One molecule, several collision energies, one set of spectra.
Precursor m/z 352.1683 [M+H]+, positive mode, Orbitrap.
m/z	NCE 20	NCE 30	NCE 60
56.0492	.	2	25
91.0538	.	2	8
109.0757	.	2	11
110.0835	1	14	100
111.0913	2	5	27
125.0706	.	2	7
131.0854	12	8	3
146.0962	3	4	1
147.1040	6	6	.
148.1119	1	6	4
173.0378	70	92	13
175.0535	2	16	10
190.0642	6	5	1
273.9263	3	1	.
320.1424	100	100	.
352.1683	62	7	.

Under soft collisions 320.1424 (C16H22N3O2S+) leads; under hard collisions 110.0835 (C6H10N2+) leads.
- Neutral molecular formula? C17H25N3O3S
- Can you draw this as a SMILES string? CCC(CNS(=O)(=O)c1c(C)nn(C)c1C)(OC)c1ccccc1
